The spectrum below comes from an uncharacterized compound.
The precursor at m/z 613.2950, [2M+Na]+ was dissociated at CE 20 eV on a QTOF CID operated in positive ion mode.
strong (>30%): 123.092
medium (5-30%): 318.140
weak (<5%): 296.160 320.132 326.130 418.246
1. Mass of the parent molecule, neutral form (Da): 295.1532
2. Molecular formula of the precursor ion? C28H42N6NaO8+
3. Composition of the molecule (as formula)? C14H21N3O4
4. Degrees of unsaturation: 6
5. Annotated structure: COCC1(C(N)=O)CCCN1C(=O)c1cc(C(C)C)no1
6. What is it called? 2-(methoxymethyl)-1-[3-(propan-2-yl)-1,2-oxazole-5-carbonyl]pyrrolidine-2-carboxamide
